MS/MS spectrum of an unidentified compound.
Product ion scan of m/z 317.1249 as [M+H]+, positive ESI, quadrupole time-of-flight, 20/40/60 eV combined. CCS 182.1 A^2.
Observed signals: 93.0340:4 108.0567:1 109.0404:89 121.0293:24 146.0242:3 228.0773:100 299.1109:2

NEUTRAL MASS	316.1172
PRECURSOR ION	C15H17N4O4+
FORMULA	C15H16N4O4
RDBE	10
SMILES	Cn1nccc1C(=O)Nc1ccc(C(=O)NCCC(=O)O)cc1
